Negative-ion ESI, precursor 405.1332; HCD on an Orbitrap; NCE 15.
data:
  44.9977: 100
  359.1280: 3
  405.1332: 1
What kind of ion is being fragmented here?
[M+HCOO]-
Exact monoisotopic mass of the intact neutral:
360.1353
Formula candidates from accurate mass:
C18H21ClN4O2 (-0.9 ppm), C15H30ClFO2S2 (-2.7 ppm), C15H27ClF2O3S (+3.5 ppm), C15H21FN2O7 (+4.8 ppm); 45 CHNOPSFCl formulas within 5 ppm
Molecular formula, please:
C18H21ClN4O2
Which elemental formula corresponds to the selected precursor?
C19H22ClN4O4-
What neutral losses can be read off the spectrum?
CH2O2 (formic acid from the adduct) to 359.1280
Identify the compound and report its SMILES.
CC1(Cn2cc(C(=O)NC3(c4ccc(Cl)cc4)CCC3)nn2)COC1
